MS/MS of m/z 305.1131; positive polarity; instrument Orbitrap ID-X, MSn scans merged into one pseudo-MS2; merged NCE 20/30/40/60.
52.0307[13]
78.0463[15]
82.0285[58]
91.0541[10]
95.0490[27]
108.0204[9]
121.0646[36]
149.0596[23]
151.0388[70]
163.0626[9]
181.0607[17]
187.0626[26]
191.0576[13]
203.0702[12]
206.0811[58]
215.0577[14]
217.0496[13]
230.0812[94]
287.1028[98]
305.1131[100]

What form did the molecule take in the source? [M+H]+. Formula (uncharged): C15H16N2O5. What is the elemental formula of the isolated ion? C15H17N2O5+. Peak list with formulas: 287.1028 C15H15N2O4+, 151.0388 C8H7O3+, 121.0646 C8H9O+. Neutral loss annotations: H2O (water) to 287.1028. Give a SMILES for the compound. COc1ccc(C(C)=O)c(Oc2cc(=O)n(C)c(=O)n2C)c1. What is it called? 6-(2-acetyl-5-methoxyphenoxy)-1,3-dimethyl-2,4(1H,3H)-pyrimidinedione.
